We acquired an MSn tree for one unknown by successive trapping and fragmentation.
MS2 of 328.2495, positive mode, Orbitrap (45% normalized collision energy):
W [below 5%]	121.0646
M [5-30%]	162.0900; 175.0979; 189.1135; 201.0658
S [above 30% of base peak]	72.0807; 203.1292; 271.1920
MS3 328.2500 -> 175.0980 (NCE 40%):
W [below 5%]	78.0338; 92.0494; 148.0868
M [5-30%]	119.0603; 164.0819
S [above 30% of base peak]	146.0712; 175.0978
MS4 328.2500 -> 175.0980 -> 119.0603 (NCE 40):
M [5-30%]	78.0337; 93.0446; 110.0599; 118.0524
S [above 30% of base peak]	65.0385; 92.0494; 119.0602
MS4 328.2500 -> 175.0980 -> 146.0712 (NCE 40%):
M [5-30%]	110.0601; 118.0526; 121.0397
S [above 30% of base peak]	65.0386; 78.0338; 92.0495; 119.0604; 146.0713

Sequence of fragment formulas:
C19H30N5+ -(C10H19N)-> C9H11N4+ -(C2H4N2)-> C7H7N2+
C19H30N5+ -(C10H19N)-> C9H11N4+ -(CH3N)-> C8H8N3+
Q: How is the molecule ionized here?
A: [M+H]+
Q: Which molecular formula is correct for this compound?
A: C19H29N5
Q: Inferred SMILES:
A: Cc1c(C)n(C2CCCC2)c2ncnc(N3CCCN(C)CC3)c12
